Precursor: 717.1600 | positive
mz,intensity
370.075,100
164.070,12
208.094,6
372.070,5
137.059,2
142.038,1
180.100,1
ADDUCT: [2M+Na]+
FORMULA: C14H21NO5S2
SMILES: COCC1(C(=O)OC)CCCCN1S(=O)(=O)c1cc(C)cs1
INSTRUMENT: Bruker timsTOF Pro 2
COLLISION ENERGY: 60 eV
CCS: 248.5
